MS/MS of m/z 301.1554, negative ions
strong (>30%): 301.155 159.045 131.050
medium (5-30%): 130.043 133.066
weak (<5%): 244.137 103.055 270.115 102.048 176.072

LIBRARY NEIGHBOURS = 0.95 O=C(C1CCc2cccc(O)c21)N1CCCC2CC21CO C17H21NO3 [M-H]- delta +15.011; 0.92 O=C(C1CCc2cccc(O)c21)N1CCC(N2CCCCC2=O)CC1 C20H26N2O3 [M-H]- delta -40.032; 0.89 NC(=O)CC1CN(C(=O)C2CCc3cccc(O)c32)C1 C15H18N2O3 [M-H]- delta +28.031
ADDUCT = [M-H]-
CANDIDATE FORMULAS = C17H22N2O3 (-1.2 ppm), C10H19FN8O2 (+3.9 ppm), C12H25F3N2OS (-4.3 ppm); 22 CHNOPSFCl formulas within 10 ppm
FORMULA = C17H22N2O3
NAME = 1-(7-hydroxy-2,3-dihydro-1H-indene-1-carbonyl)-N-methylpiperidine-4-carboxamide
SMILES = CNC(=O)C1CCN(C(=O)C2CCc3cccc(O)c32)CC1
INSTRUMENT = Bruker timsTOF Pro 2
COLLISION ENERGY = stepped 20/40/60 eV
CCS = 182.0
